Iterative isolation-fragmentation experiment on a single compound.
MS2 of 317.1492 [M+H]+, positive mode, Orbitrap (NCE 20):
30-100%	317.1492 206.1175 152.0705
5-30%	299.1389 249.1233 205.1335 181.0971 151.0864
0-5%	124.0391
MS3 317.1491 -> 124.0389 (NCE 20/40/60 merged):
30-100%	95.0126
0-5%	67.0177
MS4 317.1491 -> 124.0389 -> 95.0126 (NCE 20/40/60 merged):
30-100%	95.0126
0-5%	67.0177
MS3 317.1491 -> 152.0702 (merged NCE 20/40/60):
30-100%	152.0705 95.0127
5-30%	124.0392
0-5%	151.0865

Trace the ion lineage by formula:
C17H21N2O4+ -(C11H15NO2)-> C6H6NO2+ -(CH3N)-> C5H3O2+
C17H21N2O4+ -(C9H11NO2)-> C8H10NO2+
formula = C17H20N2O4
smiles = Cc1ccccc1OCC(=O)NCCCNC(=O)c1ccco1
